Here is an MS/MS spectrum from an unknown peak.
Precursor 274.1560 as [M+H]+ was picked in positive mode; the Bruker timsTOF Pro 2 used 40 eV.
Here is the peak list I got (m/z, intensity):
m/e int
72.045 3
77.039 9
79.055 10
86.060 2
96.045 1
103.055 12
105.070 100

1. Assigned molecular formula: C15H19N3O2
2. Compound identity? 3-(3,5-dimethyl-1,2-oxazol-4-yl)-1-methyl-1-(1-phenylethyl)urea
3. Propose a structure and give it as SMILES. Cc1noc(C)c1NC(=O)N(C)C(C)c1ccccc1
